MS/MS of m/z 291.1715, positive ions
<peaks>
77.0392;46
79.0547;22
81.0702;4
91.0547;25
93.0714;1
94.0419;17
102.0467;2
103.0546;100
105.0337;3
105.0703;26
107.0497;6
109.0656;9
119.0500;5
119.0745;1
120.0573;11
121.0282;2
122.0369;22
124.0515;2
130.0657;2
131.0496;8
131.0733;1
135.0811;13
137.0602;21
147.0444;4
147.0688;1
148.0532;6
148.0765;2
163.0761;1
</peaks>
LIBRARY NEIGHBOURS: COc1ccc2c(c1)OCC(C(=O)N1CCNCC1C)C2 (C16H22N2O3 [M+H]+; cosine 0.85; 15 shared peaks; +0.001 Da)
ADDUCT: [M+H]+
CANDIDATE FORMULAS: C9H22N8OS (+1.7 ppm), C16H22N2O3 (+4.1 ppm), C21H22O (-9.8 ppm); 16 CHNOPSFCl formulas within 10 ppm
FORMULA: C16H22N2O3
PRECURSOR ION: C16H23N2O3+
GROUPS: methoxy, urea, benzene ring
SMILES: COc1cccc2c1OCC(NC(=O)NC1CCCC1)C2
NAME: 3-cyclopentyl-1-(8-methoxy-3,4-dihydro-2H-1-benzopyran-3-yl)urea
INSTRUMENT: Bruker timsTOF Pro 2
COLLISION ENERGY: 60 eV
CCS: 170.9
